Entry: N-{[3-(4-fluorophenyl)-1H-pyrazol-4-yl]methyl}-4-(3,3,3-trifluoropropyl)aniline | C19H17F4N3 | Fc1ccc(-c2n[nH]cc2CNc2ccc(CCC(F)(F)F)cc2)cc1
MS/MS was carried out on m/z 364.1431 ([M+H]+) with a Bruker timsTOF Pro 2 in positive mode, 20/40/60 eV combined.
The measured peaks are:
large: 148.0562 [C9H7FN+]	175.0671 [C10H8FN2+]	202.0843 [C10H11F3N+]	364.1439 [C19H18F4N3+]. medium: 109.0457 [C7H6F+]	119.0734 [C8H9N+]	121.0453	158.0410 [C10H5FN+]	163.0668 [C9H8FN2+]. small: 106.0657 [C7H8N+]	118.0650 [C8H8N+]	122.0410	128.0502 [C9H6N+]	134.0406	135.0488	136.0560	146.0399 [C9H5FN+]	189.0755 [C9H10F3N+]	190.0848 [C9H11F3N+]	362.1286.
Collision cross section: 185.1
